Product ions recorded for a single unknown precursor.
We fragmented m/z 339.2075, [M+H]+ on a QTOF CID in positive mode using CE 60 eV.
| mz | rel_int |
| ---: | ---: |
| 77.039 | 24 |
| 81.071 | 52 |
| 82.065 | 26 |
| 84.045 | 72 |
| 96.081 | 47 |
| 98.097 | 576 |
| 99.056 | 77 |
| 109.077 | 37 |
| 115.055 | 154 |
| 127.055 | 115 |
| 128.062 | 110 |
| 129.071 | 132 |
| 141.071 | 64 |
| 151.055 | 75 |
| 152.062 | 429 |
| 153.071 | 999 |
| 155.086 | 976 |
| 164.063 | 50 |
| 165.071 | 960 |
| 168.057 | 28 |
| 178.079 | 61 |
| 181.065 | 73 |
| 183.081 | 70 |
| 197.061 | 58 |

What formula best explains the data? C21H26N2O2
Deduced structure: O=C(CCOc1ccccc1-c1ccccc1)N1CCC(N)CC1C
